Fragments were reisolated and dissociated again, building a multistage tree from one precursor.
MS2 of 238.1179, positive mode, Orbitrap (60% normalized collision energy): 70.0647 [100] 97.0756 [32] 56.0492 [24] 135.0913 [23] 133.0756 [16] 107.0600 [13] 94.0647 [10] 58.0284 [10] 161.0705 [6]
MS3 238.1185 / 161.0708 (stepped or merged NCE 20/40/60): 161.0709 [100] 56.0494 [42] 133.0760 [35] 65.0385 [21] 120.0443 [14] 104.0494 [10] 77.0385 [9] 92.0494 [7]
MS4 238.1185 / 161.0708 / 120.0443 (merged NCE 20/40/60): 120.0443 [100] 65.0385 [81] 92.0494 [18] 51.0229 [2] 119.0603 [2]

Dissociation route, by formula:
C11H16N3O3+, minus C2H7NO2 gives C9H9N2O+, minus C2H3N gives C7H6NO+
Adduct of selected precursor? [M+H]+
Deduce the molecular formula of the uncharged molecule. C11H15N3O3
Report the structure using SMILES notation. Cc1c(C2C(C(=O)O)CC(=O)N2C)cnn1C
